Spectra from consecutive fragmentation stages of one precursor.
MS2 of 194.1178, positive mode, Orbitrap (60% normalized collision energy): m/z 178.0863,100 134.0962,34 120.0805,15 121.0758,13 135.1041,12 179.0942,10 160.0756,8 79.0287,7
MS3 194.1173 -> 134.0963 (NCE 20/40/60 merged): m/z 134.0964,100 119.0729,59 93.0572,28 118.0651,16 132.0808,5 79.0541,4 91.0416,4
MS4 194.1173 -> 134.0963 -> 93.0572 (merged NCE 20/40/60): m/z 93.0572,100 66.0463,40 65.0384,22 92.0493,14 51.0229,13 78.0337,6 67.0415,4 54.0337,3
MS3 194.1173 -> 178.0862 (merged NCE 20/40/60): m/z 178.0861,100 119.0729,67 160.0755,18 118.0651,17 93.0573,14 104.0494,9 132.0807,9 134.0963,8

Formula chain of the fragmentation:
C11H16NO2+ -(C2H4O2)-> C9H12N+ -(C3H5)-> C6H7N+
C11H16NO2+ -(CH4)-> C10H12NO2+
1. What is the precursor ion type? [M+H]+
2. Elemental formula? C11H15NO2
3. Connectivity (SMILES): CCc1nc(C(C)C)ccc1C(=O)O
